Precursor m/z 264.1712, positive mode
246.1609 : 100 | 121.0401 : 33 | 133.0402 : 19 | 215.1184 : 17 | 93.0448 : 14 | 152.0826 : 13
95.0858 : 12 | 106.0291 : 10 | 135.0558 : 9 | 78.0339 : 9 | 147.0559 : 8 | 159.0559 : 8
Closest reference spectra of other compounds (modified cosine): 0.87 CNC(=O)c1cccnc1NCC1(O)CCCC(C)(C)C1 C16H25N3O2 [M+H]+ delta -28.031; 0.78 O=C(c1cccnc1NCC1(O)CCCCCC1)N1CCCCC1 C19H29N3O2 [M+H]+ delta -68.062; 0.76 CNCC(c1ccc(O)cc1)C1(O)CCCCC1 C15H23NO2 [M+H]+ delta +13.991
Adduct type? [M+H]+
Formulas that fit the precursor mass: C7H21N9S (-0.5 ppm), C14H21N3O2 (+2.1 ppm), C11H22FN3O3 (-2.3 ppm), C13H26ClNO2 (-4.9 ppm), C7H18FN9O (+7.9 ppm); 7 CHNOPSFCl formulas within 10 ppm
Suggest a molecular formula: C14H21N3O2
Precursor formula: C14H22N3O2+
Give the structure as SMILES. C1(O)(CNc2ncccc2C(=O)NC)CCCCC1
MS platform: Bruker timsTOF Pro 2
Energy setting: 20/40/60 eV combined
CCS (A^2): 162.2
